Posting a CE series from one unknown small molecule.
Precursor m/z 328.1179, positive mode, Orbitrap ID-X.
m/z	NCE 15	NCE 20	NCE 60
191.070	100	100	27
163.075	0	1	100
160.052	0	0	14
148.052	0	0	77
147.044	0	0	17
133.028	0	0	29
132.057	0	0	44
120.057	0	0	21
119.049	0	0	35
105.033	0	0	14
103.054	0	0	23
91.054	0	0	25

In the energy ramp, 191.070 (C11H11O3+) starts as the base peak and 163.075 (C10H11O2+) ends as it.
Which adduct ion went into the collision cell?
[M+H]+
For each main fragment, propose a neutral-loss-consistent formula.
191.070 C11H11O3+, 163.075 C10H11O2+, 160.052 C10H8O2+, 148.052 C9H8O2+, 147.044 C9H7O2+, 133.028 C8H5O2+, 132.057 C9H8O+, 120.057 C8H8O+
Formula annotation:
C18H17NO5
Predicted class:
Cinnamic acids and derivatives / Cinnamic acid amides
What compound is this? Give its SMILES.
COc1ccc(C=CC(=O)Nc2ccccc2C(=O)O)cc1OC
Compound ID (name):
tranilast
